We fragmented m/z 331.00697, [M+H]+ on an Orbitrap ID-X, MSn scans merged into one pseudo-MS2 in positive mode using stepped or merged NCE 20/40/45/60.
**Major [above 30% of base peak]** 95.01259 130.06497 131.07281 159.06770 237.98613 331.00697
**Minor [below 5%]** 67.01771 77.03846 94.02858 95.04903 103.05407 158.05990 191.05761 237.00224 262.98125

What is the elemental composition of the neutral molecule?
C15H11BrN2O2
Elucidated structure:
Cc1cc(NC(=O)c2ccco2)c2cc(Br)ccc2n1
Give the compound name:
N-(6-bromo-2-methylquinolin-4-yl)furan-2-carboxamide
